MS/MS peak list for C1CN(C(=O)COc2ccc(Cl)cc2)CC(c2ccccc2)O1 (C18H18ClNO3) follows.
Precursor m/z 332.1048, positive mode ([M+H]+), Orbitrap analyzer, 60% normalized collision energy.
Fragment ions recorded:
strong (>30%): 91.0538 [C7H7+] 105.0695 [C8H9+] 113.0149 [C6H6Cl+] 117.0695 [C9H9+] 120.0804 [C8H10N+] 139.0054 141.0098 [C7H6ClO+]
